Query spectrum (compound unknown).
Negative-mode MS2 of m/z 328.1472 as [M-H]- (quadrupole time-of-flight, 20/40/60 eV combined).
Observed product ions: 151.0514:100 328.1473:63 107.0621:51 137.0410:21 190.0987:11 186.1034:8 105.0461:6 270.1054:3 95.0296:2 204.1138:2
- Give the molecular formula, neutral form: C18H20FN3O2
- What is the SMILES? C1(C)CN(C(=O)c2n[nH]c3c2CCC3)CC(c2ccc(F)cc2)O1
